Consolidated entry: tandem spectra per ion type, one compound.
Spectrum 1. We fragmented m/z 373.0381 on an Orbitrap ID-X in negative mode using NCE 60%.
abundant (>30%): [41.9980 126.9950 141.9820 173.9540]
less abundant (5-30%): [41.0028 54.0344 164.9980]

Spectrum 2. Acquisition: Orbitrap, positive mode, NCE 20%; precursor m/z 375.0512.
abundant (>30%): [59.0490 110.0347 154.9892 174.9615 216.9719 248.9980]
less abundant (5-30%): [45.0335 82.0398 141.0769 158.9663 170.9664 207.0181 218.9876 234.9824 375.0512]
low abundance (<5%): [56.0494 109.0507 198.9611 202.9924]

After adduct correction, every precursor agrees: 374.0454 from 373.0381 as [M-H]-, 374.0439 from 375.0512 as [M+H]+.
FORMULA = C13H15ClN4O5S
FRAGMENTS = from the [M-H]- precursor, 126.9950 C6H4ClO-, 41.9980 CNO-, 41.0028 C2HO-
SMILES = COCCOc1ccc(Cl)cc1S(=O)(=O)NC(=O)c1cnnn1C
